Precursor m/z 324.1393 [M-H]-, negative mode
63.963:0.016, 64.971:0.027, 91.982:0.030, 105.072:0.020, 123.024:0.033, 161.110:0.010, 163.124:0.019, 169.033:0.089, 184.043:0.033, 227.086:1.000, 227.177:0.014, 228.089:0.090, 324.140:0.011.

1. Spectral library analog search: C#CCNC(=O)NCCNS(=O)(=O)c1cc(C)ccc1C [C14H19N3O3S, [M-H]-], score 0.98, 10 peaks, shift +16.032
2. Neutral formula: C15H23N3O3S
3. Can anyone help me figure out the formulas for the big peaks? 227.086 C10H15N2O2S-, 184.043 C8H10NO2S-, 169.033 C8H9O2S-, 123.024 C2H7N2O2S-, 91.982 CH2NO2S-
4. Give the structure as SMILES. Cc1ccc(C)c(S(=O)(=O)NCCNC(=O)NCC2CC2)c1
5. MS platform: Bruker timsTOF Pro 2
6. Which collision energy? 20/40/60 eV combined
7. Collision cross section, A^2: 177.8
